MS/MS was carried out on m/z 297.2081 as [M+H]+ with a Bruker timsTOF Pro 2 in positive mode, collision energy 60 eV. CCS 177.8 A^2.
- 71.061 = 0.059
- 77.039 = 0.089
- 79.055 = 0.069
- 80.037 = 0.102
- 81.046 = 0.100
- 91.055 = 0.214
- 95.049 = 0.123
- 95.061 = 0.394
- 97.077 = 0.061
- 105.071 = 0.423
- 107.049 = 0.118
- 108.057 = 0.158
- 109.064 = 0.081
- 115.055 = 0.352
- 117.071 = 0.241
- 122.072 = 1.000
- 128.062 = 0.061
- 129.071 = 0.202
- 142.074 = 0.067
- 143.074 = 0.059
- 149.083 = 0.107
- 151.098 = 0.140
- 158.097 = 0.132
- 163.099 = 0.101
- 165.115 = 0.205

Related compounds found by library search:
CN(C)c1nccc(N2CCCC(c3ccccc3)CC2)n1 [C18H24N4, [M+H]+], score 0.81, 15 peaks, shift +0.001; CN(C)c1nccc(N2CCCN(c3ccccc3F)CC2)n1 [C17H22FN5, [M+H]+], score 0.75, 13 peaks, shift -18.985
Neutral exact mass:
296.2001
Elemental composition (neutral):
C18H24N4
Diagnostic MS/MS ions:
91.055 = benzyl/tropylium
Report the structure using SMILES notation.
Cc1ccc(C2CC(C)N(c3ccnc(N(C)C)n3)C2)cc1
